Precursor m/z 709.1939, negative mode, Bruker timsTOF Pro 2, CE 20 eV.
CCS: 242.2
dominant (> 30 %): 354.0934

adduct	[2M-H]-
formula	C15H18FN3O4S
rdbe	8
